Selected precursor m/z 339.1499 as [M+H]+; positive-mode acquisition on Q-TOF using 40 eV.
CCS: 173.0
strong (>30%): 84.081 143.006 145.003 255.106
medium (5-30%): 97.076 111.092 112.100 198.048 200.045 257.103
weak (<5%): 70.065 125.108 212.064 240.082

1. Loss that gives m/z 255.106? C2H4N4
2. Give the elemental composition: C15H20ClFN6
3. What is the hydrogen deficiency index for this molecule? 8
4. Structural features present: tertiary amine, benzene ring, piperazine, aryl fluoride, aryl chloride
5. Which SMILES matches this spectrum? CC(c1nnnn1C)N1CCN(Cc2ccc(F)cc2Cl)CC1
